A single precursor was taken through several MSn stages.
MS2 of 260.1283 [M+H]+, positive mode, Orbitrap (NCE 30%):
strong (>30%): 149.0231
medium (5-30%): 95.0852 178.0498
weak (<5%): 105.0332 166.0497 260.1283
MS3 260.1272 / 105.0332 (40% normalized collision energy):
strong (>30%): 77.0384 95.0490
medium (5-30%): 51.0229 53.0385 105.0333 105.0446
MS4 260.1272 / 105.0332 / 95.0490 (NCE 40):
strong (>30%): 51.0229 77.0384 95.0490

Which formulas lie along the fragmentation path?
C15H18NO3+, minus C8H13NO2 gives C7H5O+
Predicted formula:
C15H17NO3
Structure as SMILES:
CC1(C)C2CN(C(=O)c3ccc(C(=O)O)cc3)CC21
